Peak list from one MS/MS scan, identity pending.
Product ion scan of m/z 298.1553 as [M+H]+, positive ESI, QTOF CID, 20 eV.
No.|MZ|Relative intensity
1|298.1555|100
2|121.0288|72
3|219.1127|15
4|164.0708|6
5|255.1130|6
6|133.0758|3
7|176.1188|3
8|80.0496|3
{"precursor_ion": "C17H20N3O2+", "formula": "C17H19N3O2", "rdbe": "10", "smiles": "O=C(c1cccc(O)c1)N1CCN(Cc2ccncc2)CC1"}
